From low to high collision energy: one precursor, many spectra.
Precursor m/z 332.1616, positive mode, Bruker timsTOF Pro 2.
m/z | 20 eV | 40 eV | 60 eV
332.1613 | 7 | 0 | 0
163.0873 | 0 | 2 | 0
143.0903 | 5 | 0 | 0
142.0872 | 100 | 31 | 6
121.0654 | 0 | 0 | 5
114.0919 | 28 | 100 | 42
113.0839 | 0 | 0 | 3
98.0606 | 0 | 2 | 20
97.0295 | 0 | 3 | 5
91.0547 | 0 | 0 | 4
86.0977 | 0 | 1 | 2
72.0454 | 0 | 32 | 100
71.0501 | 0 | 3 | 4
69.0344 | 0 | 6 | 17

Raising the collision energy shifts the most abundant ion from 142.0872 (C7H12NO2+) to 72.0454 (C3H6NO+).
- Which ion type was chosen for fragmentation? [M+H]+
- Note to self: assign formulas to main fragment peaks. 142.0872 C7H12NO2+; 114.0919 C6H12NO+; 98.0606 C5H8NO+; 72.0454 C3H6NO+; 69.0344 C4H5O+
- Assigned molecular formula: C17H21N3O4
- SMILES: C(=O)(C1CCC(c2nc(-c3cc(C)cc(OC)c3)no2)O1)N(C)C
